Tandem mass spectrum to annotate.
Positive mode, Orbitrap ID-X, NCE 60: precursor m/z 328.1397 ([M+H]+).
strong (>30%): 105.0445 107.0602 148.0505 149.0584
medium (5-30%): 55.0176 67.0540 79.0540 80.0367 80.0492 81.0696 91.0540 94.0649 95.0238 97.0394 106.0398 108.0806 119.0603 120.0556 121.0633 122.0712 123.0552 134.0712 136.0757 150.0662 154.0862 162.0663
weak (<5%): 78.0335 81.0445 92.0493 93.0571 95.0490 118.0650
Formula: C16H17N5O3
Smiles: CC1(c2cnccn2)NC(=O)N(Cc2noc3c2CCCC3)C1=O
